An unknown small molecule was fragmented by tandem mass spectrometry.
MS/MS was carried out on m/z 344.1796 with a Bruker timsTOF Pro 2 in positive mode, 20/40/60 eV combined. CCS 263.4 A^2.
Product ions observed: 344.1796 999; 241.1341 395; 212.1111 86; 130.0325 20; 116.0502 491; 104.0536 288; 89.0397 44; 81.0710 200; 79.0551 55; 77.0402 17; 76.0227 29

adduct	[M+H]+
formula	C19H25N3OS
smiles	N#Cc1cccc(CNC2CCC(C(=O)N3CCSCC3)CC2)c1
